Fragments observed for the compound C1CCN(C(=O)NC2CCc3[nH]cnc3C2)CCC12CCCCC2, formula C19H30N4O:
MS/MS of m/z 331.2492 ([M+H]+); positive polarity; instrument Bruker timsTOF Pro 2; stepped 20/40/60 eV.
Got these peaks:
```
> mz[331.250]=1000
> mz[164.083]=419
> mz[168.175]=317
> mz[121.077]=189
> mz[194.155]=57
> mz[94.066]=44
> mz[95.061]=40
> mz[104.050]=33
```
